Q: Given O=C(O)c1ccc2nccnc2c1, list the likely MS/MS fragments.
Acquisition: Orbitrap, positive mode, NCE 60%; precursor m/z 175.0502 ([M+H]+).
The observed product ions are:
Tall (>30%) at m/z 95.0488, 104.0491, 129.0443 [C8H5N2+].
Medium (5-30%) at m/z 75.0226, 105.0443, 120.0440, 131.0599 [C8H7N2+], 147.0548 [C8H7N2O+].
